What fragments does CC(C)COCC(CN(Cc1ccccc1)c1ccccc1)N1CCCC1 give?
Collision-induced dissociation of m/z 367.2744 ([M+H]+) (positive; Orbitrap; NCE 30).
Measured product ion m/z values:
# +++, above 30% of base peak
84.081 [C5H10N+], 184.170 [C11H22NO+]
# ++, 5-30%
91.054 [C7H7+], 196.113 [C14H14N+]
